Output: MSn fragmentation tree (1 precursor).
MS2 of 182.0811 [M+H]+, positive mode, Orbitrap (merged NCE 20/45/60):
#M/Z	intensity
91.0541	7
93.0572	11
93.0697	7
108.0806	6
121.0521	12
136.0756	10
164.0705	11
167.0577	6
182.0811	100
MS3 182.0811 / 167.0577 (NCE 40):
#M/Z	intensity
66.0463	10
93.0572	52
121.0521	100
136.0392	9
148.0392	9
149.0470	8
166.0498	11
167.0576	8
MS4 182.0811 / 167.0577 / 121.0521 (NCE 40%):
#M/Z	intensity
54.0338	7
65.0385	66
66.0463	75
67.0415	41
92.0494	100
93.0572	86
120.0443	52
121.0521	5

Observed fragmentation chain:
C9H12NO3+, minus CH3 gives C8H9NO3+, minus CH2O2 gives C7H7NO+
1. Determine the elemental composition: C9H11NO3
2. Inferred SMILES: CC(C)c1ccc(C(=O)O)c(=O)[nH]1
